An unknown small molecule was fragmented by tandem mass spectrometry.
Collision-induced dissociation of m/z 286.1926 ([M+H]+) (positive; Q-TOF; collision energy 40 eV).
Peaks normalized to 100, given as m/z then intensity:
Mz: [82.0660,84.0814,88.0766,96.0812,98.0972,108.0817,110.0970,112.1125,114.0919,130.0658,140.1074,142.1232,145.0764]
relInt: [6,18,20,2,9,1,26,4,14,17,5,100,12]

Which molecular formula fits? C17H23N3O
Structure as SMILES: c12ccccc1c(NC1CCN(CCOC)CC1)ccn2
Name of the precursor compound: N-[1-(2-methoxyethyl)piperidin-4-yl]quinolin-4-amine
